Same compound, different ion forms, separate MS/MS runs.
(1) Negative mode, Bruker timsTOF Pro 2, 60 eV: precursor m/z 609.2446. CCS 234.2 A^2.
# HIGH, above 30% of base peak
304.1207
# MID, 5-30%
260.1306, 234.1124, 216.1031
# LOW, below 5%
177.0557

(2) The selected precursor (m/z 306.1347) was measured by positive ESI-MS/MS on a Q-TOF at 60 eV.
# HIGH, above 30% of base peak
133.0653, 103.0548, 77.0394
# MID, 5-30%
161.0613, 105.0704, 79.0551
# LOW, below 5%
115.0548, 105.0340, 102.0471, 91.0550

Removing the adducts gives 305.1259 from 609.2446 as [2M-H]-, 305.1274 from 306.1347 as [M+H]+.
1. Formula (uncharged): C16H19NO5
2. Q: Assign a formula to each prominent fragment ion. from the [M+H]+ precursor, 161.0613 C10H9O2+, 133.0653 C9H9O+, 105.0704 C8H9+, 103.0548 C8H7+, 77.0394 C6H5+
3. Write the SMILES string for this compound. CC1CN(C(=O)c2ccc3c(c2)CCOC3)CC(C(=O)O)O1
